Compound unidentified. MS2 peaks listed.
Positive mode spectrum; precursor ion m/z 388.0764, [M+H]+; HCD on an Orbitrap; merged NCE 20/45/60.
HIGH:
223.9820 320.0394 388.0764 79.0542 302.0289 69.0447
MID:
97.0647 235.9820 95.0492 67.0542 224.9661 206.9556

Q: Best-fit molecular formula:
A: C17H18BrN5O
Q: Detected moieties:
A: alcohol; pyridine; imidazole; aryl bromide
Q: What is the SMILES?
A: OC1CC(Cn2ccnc2)CC1Nc1nccc2c(Br)cncc12
